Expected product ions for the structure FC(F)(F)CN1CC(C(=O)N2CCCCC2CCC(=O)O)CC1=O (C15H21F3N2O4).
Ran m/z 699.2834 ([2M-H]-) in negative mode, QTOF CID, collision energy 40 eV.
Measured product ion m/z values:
156.103 = 0.12 C8H14NO2-, 349.138 = 1.00 C15H20F3N2O4-
